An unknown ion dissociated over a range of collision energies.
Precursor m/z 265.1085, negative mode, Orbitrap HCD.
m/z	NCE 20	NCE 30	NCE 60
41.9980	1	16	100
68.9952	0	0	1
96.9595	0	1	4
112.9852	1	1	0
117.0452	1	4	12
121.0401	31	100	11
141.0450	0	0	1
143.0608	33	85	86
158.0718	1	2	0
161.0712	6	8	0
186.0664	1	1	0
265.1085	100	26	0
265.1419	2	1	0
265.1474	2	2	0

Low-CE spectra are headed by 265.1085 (C15H13N4O-); high-CE spectra are headed by 41.9980 (CNO-).
Adduct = [M-H]-
Fragments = 143.0608 C9H7N2-, 121.0401 C6H5N2O-, 117.0452 C7H5N2-, 41.9980 CNO-
Formula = C15H14N4O
Smiles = CC(NC(=O)c1cccnc1)c1nc2ccccc2[nH]1
Name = N-[1-(1H-benzimidazol-2-yl)ethyl]pyridine-3-carboxamide
